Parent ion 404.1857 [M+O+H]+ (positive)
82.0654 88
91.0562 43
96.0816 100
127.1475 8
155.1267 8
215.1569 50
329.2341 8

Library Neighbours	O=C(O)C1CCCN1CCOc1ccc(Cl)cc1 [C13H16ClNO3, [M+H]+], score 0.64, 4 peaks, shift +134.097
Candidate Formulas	C12H28Cl2FN9 (+1.6 ppm), C20H26ClN5O (+2.4 ppm), C12H30ClN7O3S (+4.1 ppm), C16H32Cl2FN3O2 (-5.3 ppm); 77 CHNOPSFCl formulas within 10 ppm
Formula	C20H26ClN5O
Precursor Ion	C20H27ClN5O2+
Fragments	96.0816 C6H10N+; 91.0562 C7H7+; 82.0654 C5H8N+
Smiles	Cn1cc(Cl)c(CNC(=O)N2CCC3(CCN(Cc4ccccc4)C3)C2)n1
Instrument	Bruker timsTOF Pro 2
Collision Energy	20/40/60 eV combined
Ccs	204.2
